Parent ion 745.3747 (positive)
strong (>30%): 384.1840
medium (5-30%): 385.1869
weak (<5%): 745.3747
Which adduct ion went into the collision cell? [2M+Na]+
Which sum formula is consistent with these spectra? C18H27N5OS
Unsaturation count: 8
Instrument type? Bruker timsTOF Pro 2
CE: 20 eV
Collision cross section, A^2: 279.1
